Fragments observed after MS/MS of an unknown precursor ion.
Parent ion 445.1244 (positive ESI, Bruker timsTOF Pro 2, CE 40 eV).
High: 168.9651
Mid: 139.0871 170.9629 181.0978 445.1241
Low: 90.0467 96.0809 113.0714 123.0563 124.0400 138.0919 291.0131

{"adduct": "[M+H]+", "formula": "C21H25BrN4O2", "smiles": "Cc1nn(Cc2cccc(Br)c2)c(C)c1C(=O)N1CCC2(CC1)CNC(=O)C2"}
